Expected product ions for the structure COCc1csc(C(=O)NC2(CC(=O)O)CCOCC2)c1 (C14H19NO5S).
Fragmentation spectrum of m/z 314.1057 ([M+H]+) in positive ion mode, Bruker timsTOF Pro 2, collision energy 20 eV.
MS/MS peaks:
mz,intensity,formula
82.0665,2,C5H8N+
97.0113,3,C5H5S+
100.0768,5,C5H10NO+
113.0599,3,C6H9O2+
123.0446,2,C7H7O2+
125.0057,5,C6H5OS+
125.0605,7,C7H9O2+
155.0167,68,C7H7O2S+
172.0431,100,C7H10NO2S+
254.0851,7,C12H16NO3S+
296.0957,14,C14H18NO4S+
314.1059,7,C14H20NO5S+
CCS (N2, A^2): 170.7
